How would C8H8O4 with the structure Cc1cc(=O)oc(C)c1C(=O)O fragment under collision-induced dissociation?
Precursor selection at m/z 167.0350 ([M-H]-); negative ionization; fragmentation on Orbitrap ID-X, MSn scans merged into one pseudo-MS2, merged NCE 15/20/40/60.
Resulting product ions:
41.003 37
79.055 34 C6H7-
81.034 41 C5H5O-
123.045 100 C7H7O2-
167.035 7 C8H7O4-
